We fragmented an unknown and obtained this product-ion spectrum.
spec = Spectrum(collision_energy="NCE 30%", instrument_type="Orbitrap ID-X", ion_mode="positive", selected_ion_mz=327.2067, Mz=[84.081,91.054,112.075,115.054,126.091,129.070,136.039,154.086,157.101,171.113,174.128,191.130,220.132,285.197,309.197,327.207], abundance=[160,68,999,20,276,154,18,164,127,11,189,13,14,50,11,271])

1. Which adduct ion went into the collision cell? [M+H]+
2. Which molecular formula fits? C20H26N2O2
3. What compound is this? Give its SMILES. CC(=O)N1CCC(C(=O)N2CC3(CC(c4ccccc4)C3)C2)CC1
4. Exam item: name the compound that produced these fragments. 1-(4-{6-phenyl-2-azaspiro[3.3]heptane-2-carbonyl}piperidin-1-yl)ethan-1-one
